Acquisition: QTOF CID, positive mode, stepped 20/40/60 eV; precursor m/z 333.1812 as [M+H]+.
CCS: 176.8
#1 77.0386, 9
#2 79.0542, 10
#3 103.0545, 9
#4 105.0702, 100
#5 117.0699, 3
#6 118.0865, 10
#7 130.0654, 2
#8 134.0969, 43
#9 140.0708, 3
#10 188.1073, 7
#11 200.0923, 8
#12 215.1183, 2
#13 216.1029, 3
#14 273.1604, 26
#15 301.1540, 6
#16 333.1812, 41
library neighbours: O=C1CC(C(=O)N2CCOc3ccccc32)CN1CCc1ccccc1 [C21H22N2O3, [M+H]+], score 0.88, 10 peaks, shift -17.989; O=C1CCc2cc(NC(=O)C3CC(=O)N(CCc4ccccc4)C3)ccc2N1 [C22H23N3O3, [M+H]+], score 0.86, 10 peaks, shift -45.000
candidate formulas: C18H24N2O4 (+1.0 ppm), C12H25N6O3P (+4.1 ppm), C16H29FN2S2 (-5.1 ppm); 36 CHNOPSFCl formulas within 10 ppm
formula: C18H24N2O4
fragments: 273.1604 C16H21N2O2+, 134.0969 C9H12N+, 118.0865 C5H12NO2+, 105.0702 C8H9+, 79.0542 C6H7+
rdbe: 8
groups: ester; amide; lactam; methoxy; benzene ring
smiles: COC(=O)C(C)(C)NC(=O)C1CC(=O)N(CCc2ccccc2)C1
